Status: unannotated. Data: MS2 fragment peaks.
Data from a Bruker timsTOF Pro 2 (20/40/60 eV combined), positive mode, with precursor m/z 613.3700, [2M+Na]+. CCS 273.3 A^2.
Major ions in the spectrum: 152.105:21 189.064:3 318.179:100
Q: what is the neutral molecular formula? C15H25N3O3. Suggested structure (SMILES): CC(C)(C)c1cc(NC(=O)NC2CCCCC2CO)no1.
